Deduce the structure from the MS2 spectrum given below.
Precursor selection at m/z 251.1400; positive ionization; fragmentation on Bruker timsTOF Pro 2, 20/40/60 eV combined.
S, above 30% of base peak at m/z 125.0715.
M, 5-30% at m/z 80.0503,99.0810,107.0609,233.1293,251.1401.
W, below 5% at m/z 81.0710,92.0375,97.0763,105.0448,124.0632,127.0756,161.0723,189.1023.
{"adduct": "[M+H]+", "precursor_ion": "C13H19N2O3+", "fragments": "233.1293 C13H17N2O2+; 125.0715 C6H9N2O+; 107.0609 C6H7N2+; 99.0810 C6H11O+; 80.0503 C5H6N+", "neutral_losses": "H2O (water) to 233.1293", "formula": "C13H18N2O3", "rdbe": "6", "groups": "amide, phenol, pyridine", "name": "N-(2-hydroxy-6-methylpyridin-3-yl)-2-methyloxane-3-carboxamide", "smiles": "Cc1ccc(NC(=O)C2CCCOC2C)c(O)n1"}
